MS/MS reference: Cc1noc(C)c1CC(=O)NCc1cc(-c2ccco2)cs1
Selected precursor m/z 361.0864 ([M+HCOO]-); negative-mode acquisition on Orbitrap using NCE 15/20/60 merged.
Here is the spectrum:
(44.9977 1000);
(69.0343 135) (C4H5O-);
(110.0609 33) (C6H8NO-);
(149.0064 243) (C8H5OS-);
(315.0810 927) (C16H15N2O3S-)
